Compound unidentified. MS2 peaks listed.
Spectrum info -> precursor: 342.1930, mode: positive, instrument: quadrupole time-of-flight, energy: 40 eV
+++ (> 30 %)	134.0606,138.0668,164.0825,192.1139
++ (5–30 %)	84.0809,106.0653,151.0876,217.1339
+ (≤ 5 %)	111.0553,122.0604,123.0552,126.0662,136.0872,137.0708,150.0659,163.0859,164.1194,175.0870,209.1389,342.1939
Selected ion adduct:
[M+H]+
What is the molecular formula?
C18H23N5O2
What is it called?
N-[1-(4-methyl-3-oxo-3,4-dihydropyrazin-2-yl)piperidin-3-yl]-2-(6-methylpyridin-3-yl)acetamide
Structural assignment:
C(=O)(Cc1ccc(C)nc1)NC1CCCN(c2nccn(C)c2=O)C1
